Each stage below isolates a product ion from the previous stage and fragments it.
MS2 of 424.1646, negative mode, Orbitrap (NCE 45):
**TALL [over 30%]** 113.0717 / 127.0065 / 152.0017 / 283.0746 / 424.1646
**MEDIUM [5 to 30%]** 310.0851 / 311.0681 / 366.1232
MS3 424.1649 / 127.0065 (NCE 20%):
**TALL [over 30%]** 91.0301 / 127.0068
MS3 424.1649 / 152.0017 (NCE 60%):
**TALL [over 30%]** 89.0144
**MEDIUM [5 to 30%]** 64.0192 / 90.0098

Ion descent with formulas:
C21H23ClN7O-, minus C16H19N5O gives C5H4ClN2-
{"adduct": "[M-H]-", "formula": "C21H24ClN7O", "name": "Vps34-IN-1", "smiles": "c1c(Nc2nccc(-c3cnc(NCC(C)(C)O)nc3CC3CC3)n2)ccnc1Cl"}
